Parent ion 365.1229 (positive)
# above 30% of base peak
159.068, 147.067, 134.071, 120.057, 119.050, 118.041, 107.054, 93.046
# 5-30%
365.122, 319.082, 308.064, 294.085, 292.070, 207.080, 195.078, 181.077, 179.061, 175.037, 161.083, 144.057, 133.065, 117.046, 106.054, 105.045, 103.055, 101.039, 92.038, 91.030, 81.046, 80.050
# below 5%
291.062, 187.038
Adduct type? [M+H]+. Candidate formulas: C17H15F3N4O2 (+2.5 ppm), C13H23F3O6S (-3.1 ppm), C12H26Cl2N2O6 (-3.2 ppm); 117 CHNOPSFCl formulas within 10 ppm. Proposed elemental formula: C17H15F3N4O2. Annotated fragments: 319.082 C15H10F3N4O+; 133.065 C9H9O+; 119.050 C8H7O+. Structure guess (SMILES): FC(F)(F)Oc1cccc(C2CN(c3ncnc4[nH]ccc34)CCO2)c1. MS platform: Bruker timsTOF Pro 2. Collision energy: 60 eV. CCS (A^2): 180.3.
